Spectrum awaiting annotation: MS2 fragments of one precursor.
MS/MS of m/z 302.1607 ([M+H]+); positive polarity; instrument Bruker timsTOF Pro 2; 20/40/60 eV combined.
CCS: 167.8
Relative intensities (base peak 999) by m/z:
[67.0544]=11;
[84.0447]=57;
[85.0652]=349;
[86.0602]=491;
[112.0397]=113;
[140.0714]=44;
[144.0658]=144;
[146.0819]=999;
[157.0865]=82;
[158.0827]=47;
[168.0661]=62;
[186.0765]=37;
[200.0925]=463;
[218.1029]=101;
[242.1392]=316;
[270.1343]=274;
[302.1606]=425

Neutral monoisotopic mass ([M+H]+): 302.1607 - 1.0073 = 301.1534 Da
Exam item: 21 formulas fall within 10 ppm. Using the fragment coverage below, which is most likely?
C14H23NO6 +2.9 ppm, 99%
C12H25F2NO3S +3.7 ppm, 88%
C12H20FN5O3 -5.3 ppm, 66%
C8H24N5O5P +6.4 ppm, 74%
The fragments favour C14H23NO6 (+2.9 ppm; RDBE 4).
Working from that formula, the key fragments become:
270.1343 C13H20NO5+, loss of methanol (CH4O)
242.1392 C12H20NO4+, loss of C2H4O2
218.1029 C9H16NO5+, loss of C5H8O
200.0925 C9H14NO4+, loss of C5H10O2
146.0819 C6H12NO3+, loss of C8H12O3
144.0658 C6H10NO3+, loss of C8H14O3
112.0397 C5H6NO2+, loss of C9H18O4
86.0602 C4H8NO+, loss of C10H16O5
85.0652 C5H9O+, loss of C9H15NO5
What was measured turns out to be COC(=O)C1COCCN1C(=O)CCOCC1CCCO1, i.e. C14H23NO6.
